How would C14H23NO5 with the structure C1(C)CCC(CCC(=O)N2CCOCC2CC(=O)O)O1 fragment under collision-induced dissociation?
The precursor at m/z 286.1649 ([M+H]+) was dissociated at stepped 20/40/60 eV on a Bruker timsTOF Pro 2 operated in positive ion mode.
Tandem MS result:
67.0551 8 C5H7+
77.0395 6 C6H5+
79.0552 19 C6H7+
81.0707 62 C6H9+
85.0292 6 C4H5O2+
86.0609 72 C4H8NO+
91.0546 2 C7H7+
93.0704 7 C7H9+
95.0860 65 C7H11+
99.0811 5 C6H11O+
105.0707 2 C8H9+
123.0809 76 C8H11O+
128.0713 2 C6H10NO2+
130.0505 9 C5H8NO3+
141.0916 100 C8H13O2+
146.0818 60 C6H12NO3+
208.1343 4 C12H18NO2+
250.1445 3 C14H20NO3+
268.1552 19 C14H22NO4+
286.1654 93 C14H24NO5+
